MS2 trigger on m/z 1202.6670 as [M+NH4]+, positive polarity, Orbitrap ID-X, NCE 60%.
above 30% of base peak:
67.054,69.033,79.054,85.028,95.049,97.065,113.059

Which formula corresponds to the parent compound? C60H96O23. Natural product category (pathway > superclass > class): Terpenoids > Steroids. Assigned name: Hoodigoside G. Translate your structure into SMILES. CC=C(C)C(=O)OC1CC2C(CC=C3CC(OC4CC(OC)C(OC5CC(OC)C(OC6OC(C)C(OC7CC(OC)C(OC8OC(CO)C(O)C(O)C8O)C(C)O7)C(OC)C6O)C(C)O5)C(C)O4)CCC32C)C2(O)CCC(C(C)=O)C12C. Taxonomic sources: Hoodia gordonii.
